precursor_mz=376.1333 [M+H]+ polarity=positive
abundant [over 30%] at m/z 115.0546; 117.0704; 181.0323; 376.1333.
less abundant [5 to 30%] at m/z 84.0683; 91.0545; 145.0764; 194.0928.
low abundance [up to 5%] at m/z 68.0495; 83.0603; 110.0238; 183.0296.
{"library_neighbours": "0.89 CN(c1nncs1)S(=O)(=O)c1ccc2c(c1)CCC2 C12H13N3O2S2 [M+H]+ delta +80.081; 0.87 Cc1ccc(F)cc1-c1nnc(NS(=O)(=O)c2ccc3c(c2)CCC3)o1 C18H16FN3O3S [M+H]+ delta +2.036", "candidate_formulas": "C18H21N3O4S (+2.0 ppm), C13H19F2N7O2S (-7.7 ppm), C15H22ClF4NO3 (+9.6 ppm); 102 CHNOPSFCl formulas within 10 ppm", "formula": "C18H21N3O4S", "fragments": "194.0928 C9H12N3O2+, 181.0323 C9H9O2S+, 117.0704 C9H9+, 115.0546 C9H7+, 91.0545 C7H7+", "rdbe": "10", "smiles": "Cc1cc(C(=O)N2CCN(S(=O)(=O)c3ccc4c(c3)CCC4)CC2)on1", "name": "1-(2,3-dihydro-1H-indene-5-sulfonyl)-4-(3-methyl-1,2-oxazole-5-carbonyl)piperazine", "instrument": "Bruker timsTOF Pro 2", "collision_energy": "stepped 20/40/60 eV", "ccs": "190.2"}
